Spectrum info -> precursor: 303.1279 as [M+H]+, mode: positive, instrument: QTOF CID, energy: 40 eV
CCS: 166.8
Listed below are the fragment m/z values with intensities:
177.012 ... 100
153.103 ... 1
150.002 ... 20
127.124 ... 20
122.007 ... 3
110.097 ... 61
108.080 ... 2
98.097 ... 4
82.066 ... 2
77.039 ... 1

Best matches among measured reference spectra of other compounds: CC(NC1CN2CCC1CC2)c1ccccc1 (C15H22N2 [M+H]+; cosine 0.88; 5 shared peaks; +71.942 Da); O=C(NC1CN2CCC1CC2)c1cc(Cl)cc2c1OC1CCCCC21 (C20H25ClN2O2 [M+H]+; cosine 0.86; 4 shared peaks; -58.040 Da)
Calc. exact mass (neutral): 302.1201
Formula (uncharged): C15H18N4OS
What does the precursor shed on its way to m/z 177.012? C7H14N2
Sum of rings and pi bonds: 9
Substructures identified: amide; secondary amine; pyrrolidine; thiophene; pyrazole
Can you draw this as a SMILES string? O=C(c1c[nH]nc1-c1ccsc1)N1CCC2(CCCN2)C1
